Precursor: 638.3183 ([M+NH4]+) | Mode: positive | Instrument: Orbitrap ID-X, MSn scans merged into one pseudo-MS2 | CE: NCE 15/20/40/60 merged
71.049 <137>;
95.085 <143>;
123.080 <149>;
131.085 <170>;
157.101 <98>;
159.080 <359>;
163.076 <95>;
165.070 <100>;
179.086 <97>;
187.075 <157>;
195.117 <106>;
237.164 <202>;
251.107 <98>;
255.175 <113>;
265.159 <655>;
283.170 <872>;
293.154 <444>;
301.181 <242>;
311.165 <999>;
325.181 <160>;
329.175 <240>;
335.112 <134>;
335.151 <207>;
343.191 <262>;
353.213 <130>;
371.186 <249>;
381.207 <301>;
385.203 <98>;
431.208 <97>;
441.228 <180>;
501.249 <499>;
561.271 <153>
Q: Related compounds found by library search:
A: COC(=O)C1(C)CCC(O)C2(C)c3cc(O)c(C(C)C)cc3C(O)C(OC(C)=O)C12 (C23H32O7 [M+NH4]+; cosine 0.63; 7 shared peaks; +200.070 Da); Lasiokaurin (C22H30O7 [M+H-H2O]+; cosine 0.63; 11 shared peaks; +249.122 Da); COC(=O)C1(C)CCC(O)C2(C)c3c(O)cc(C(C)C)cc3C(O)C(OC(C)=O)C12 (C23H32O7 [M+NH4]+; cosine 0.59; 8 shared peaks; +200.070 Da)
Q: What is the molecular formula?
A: C32H44O12
Q: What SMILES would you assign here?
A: C=C1C(OC(C)=O)C(OC(=O)C(C)C)C(=O)C(C)(C)C=CC(C)C(=O)C2(OC(C)=O)CC(C)C(OC(C)=O)C2C1OC(C)=O
Q: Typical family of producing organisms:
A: Euphorbiaceae
